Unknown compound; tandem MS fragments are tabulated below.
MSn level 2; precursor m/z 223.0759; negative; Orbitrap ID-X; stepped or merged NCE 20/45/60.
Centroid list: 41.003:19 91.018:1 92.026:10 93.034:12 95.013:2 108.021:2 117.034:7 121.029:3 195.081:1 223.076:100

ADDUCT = [M-H]-
FORMULA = C15H12O2
CLASS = Phenylpropanoids and polyketides > Linear 1,3-diarylpropanoids > Chalcones and dihydrochalcones
NAME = 4'-Hydroxychalcone
SMILES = O=C(C=Cc1ccccc1)c1ccc(O)cc1
